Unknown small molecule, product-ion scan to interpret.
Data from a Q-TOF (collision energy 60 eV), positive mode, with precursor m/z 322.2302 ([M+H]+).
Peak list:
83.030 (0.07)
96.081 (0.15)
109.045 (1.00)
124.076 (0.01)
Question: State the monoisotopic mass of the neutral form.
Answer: 321.2216
Question: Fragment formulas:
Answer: 109.045 C7H6F+, 96.081 C6H10N+
Question: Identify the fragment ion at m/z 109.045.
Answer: C7H6F+
Question: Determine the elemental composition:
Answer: C18H28FN3O
Question: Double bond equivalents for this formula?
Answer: 6
Question: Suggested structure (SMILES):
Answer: C1CN(CC(=O)N(C)C)CCC1NC(CC)c1ccccc1F
Question: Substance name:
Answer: 2-(4-{[1-(2-fluorophenyl)propyl]amino}piperidin-1-yl)-N,N-dimethylacetamide
